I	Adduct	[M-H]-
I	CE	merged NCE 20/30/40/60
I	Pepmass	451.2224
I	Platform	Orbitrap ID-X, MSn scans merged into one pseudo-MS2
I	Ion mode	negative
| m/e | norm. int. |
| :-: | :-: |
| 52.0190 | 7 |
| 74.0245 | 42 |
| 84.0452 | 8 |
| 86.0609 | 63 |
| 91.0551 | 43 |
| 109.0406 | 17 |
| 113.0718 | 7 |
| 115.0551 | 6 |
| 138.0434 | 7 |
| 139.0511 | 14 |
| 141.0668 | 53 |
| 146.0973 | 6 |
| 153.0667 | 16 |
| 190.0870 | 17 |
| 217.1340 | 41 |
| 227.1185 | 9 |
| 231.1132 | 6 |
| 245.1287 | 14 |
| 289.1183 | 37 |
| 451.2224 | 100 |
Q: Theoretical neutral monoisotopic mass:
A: 452.2311
Q: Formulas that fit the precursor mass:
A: C25H35F2O3P (+1.1 ppm), C21H38ClF5S (-1.4 ppm), C20H37ClN2O7 (+1.7 ppm), C13H35Cl2FN10O2 (-1.9 ppm), C26H32N2O5 (-3.2 ppm); 71 CHNOPSFCl formulas within 5 ppm
Q: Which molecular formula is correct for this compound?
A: C26H32N2O5
Q: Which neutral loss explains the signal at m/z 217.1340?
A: C13H14O4
Q: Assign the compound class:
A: Peptoid-peptide hybrids
Q: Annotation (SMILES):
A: CCOC(=O)C(CCc1ccccc1)NC(C)C(=O)N(CC(=O)O)C1Cc2ccccc2C1
Q: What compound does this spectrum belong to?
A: Delapril
